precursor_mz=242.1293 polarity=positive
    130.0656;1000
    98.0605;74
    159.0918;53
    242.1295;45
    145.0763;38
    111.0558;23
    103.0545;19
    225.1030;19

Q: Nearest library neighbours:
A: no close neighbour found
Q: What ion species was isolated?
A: [M+H]+
Q: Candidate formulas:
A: C14H15N3O (+2.1 ppm), C13H20ClNO (-5.5 ppm), C8H17F2N3O3 (-7.4 ppm); 10 CHNOPSFCl formulas within 10 ppm
Q: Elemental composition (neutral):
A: C14H15N3O
Q: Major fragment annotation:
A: 159.0918 C10H11N2+; 130.0656 C9H8N+; 98.0605 C5H8NO+
Q: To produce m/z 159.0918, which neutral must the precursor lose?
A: C4H5NO
Q: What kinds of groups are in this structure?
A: secondary amine; nitrile; benzene ring
Q: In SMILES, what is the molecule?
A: Cc1cc(CNCc2ccc(C#N)c(C)c2)no1
Q: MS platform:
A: Bruker timsTOF Pro 2
Q: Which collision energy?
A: 20 eV
Q: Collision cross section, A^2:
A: 165.4
